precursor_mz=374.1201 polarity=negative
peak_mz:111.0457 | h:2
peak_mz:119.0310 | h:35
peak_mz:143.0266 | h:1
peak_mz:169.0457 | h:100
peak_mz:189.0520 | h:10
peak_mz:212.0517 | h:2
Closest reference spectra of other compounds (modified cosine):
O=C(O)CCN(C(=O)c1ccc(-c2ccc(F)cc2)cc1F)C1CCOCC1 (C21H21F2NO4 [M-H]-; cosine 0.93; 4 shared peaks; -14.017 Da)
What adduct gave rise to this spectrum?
[M-H]-
Formulas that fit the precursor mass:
C10H17F4N7O4 (-1.2 ppm), C20H19F2NO4 (-2.2 ppm), C12H20F3N3O7 (+5.4 ppm); 99 CHNOPSFCl formulas within 10 ppm
Write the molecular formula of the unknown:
C20H19F2NO4
Label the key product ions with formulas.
189.0520 C12H7F2-; 169.0457 C12H6F-
Structure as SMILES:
O=C(O)CC1(NC(=O)c2ccc(-c3ccc(F)cc3)cc2F)CCOCC1
Instrument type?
Bruker timsTOF Pro 2
Collision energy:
60 eV
Collision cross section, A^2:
195.5
